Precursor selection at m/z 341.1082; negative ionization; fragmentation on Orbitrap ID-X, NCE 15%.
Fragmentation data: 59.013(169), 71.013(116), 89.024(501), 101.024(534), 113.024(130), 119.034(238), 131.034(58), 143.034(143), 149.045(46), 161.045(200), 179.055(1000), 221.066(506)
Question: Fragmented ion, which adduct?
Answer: [M-H]-
Question: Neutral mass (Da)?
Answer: 342.1162
Question: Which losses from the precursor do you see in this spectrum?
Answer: C6H10O5 (an anhydrohexose) to 179.055
Question: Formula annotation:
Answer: C12H22O11
Question: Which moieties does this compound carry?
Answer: alcohol, glycoside
Question: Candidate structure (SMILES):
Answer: OCC1OC(OCC2OC(O)(CO)C(O)C2O)C(O)C(O)C1O
Question: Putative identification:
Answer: 6-O-alpha-D-glucopyranosyl-beta-D-fructofuranose
